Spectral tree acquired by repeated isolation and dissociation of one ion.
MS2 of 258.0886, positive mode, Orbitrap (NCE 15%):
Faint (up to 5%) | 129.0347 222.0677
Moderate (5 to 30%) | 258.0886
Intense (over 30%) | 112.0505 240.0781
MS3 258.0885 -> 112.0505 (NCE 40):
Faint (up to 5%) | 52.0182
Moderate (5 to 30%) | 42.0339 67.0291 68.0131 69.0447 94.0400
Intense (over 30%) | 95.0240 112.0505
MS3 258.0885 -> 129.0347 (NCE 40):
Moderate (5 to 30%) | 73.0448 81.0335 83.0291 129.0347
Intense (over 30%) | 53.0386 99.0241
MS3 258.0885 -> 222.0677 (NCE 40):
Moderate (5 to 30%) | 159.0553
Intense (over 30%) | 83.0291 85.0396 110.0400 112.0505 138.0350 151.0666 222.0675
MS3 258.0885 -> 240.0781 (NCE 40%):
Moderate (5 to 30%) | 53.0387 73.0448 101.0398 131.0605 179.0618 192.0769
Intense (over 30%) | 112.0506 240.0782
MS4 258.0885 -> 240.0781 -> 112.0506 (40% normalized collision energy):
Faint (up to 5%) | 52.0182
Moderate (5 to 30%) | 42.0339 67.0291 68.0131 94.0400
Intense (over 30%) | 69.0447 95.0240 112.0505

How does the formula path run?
C10H13FN3O4+ -(C6H7FO3)-> C4H6N3O+
C10H13FN3O4+ -(C4H7N3O2)-> C6H6FO2+
C10H13FN3O4+ -(H4O2)-> C10H9FN3O2+
C10H13FN3O4+ -(H2O)-> C10H11FN3O3+ -(C6H5FO2)-> C4H6N3O+
1. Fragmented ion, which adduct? [M+H]+
2. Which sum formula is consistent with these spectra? C10H12FN3O4
3. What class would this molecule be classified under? Cyclopentyl nucleosides
4. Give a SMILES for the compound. Nc1ccn(C2C(F)=C(CO)C(O)C2O)c(=O)n1
